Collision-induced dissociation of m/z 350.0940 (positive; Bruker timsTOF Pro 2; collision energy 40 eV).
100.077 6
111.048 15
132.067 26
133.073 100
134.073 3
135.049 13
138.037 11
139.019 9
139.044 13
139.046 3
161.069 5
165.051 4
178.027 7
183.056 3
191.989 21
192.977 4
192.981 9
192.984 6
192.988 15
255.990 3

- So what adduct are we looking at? [M+Na]+
- What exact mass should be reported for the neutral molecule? 327.1053
- Molecular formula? C14H18FN3O3S
- Top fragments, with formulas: 191.989 C7H4FNNaOS+; 133.073 C6H10N2Na+
- Top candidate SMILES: COc1cc(F)ccc1N(C)S(=O)(=O)c1cn(C(C)C)cn1
